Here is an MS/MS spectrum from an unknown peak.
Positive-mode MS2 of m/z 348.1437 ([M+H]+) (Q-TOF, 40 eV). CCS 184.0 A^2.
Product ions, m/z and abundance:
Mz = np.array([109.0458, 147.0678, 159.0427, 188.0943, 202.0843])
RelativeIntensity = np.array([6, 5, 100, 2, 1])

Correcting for [M+H]+, the parent compound comes out at 348.1437 - 1.0073 = 347.1364 Da.
10 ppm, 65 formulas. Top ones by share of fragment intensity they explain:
C14H17F4N5O -1.4 ppm, 100%
C17H16F3N5 +1.9 ppm, 100%
C11H18FN7O5 +3.1 ppm, 100%
C16H21ClF3N3 -3.4 ppm, 100%
C14H23ClFN5S +5.0 ppm, 100%
Coverage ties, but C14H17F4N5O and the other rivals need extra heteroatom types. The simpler C17H16F3N5 is right (+1.9 ppm; RDBE 11).
Formulas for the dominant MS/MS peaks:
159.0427 C8H6F3+, loss of C9H11N5
147.0678 C7H7N4+, loss of C10H10F3N
109.0458 C7H6F+, loss of C10H11F2N5
The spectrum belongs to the C17H16F3N5 compound C(F)(F)(F)c1ccc(CN2CCN(c3nccnc3C#N)CC2)cc1.
